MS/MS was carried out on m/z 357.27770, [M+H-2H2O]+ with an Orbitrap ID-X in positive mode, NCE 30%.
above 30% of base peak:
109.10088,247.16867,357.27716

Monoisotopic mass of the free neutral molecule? 392.2927. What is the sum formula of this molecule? C24H40O4. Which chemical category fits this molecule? Lipids and lipid-like molecules / Steroids and steroid derivatives. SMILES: CC(CCC(=O)O)C1CCC2C3C(O)CC4CCCCC4(C)C3CC(O)C12C. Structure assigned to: Isodeoxycholic acid.
